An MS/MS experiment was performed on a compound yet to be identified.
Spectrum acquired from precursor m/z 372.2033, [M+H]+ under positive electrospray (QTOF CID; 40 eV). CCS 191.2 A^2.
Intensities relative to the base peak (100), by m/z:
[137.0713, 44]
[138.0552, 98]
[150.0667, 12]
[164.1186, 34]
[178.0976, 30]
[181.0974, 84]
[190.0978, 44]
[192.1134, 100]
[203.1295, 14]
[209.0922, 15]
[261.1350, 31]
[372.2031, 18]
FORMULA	C19H25N5O3
NAME	4-[5-(propan-2-yl)-1,2-oxazole-3-carbonyl]-2-[2-(pyrrolidin-1-yl)pyrimidin-4-yl]morpholine
SMILES	CC(C)c1cc(C(=O)N2CCOC(c3ccnc(N4CCCC4)n3)C2)no1
